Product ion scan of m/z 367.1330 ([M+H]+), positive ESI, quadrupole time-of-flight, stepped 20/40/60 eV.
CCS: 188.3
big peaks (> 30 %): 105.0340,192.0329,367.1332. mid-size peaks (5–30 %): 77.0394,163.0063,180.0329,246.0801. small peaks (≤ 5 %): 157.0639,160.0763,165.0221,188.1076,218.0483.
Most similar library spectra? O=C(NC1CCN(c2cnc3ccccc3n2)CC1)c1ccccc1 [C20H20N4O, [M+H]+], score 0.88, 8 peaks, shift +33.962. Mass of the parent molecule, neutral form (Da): 366.1247. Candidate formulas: C20H19ClN4O (+2.7 ppm), C16H27ClO5S (-2.9 ppm), C12H23ClF4N4S (-3.0 ppm), C17H19FN2O6 (+8.2 ppm); 110 CHNOPSFCl formulas within 10 ppm. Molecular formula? C20H19ClN4O. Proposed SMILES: O=C(NC1CCN(c2ncnc3cc(Cl)ccc23)CC1)c1ccccc1. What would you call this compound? N-[1-(7-chloroquinazolin-4-yl)piperidin-4-yl]benzamide.
